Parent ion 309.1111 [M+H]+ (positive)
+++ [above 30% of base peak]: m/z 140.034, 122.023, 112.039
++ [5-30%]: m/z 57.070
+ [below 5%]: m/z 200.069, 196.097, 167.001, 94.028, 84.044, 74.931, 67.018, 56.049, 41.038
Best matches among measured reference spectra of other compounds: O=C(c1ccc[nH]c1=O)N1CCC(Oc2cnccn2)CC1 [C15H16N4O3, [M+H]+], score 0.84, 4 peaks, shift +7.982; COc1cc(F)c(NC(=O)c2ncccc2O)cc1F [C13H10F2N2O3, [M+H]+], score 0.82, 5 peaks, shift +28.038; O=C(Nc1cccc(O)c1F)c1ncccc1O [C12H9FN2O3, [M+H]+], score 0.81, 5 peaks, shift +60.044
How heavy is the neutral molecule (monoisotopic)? 308.1040
Give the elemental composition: C14H17ClN4O2
Diagnostic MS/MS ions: 57.070 = butyl cation
Please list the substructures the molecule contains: amide, pyridine, pyrazole, aryl chloride
Report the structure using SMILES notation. Cc1[nH]nc(NC(=O)c2cccn(CC(C)C)c2=O)c1Cl
Instrument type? Orbitrap ID-X
Which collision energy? 60% (normalized)
